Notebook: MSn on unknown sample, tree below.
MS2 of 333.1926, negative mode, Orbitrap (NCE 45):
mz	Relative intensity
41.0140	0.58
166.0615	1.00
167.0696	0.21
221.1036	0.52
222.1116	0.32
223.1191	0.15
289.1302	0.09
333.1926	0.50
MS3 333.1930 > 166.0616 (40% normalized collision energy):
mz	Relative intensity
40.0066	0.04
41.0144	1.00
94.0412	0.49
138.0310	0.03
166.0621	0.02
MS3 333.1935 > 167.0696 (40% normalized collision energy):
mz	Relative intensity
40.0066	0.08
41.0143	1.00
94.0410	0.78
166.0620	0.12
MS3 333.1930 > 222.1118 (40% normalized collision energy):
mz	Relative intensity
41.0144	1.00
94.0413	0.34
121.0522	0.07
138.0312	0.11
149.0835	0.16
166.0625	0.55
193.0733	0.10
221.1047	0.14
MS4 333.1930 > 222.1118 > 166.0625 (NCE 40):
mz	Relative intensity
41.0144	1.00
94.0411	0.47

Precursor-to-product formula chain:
C17H25N4O3- -(C10H17NO)-> C7H8N3O2-
C17H25N4O3- -(C10H16NO)-> C7H9N3O2-
C17H25N4O3- -(C7H11O)-> C10H14N4O2- -(C3H6N)-> C7H8N3O2-
adduct: [M-H]-
formula: C17H26N4O3
smiles: C(=C)C(C)(CC)C(=O)N1CCC(c2nc(C(=O)OCC)n[nH]2)CC1
